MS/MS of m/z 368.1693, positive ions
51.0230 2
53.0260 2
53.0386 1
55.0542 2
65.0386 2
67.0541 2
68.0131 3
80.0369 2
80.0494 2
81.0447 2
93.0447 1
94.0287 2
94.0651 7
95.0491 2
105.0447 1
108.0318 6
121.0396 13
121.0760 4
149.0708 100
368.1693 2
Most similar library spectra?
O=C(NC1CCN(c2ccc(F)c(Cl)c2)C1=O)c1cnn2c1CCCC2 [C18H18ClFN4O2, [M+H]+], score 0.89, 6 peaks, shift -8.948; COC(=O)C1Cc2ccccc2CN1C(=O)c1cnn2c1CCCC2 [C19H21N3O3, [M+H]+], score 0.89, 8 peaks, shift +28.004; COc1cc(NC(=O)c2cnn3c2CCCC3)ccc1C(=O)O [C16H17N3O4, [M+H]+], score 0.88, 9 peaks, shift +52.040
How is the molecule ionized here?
[M+H]+
Exact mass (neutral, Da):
367.1620
Anyone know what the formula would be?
C17H20F3N5O
Formula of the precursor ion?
C17H21F3N5O+
Mass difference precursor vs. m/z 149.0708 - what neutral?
C9H12F3N3
Does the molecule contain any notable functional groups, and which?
amide; piperidine; pyrazole; trifluoromethyl
Annotated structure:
O=C(c1cnn2c1CCCC2)N1CCC(n2ccc(C(F)(F)F)n2)CC1
Which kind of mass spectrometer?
Orbitrap ID-X, MSn scans merged into one pseudo-MS2
Energy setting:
NCE 20/30/40/60 merged
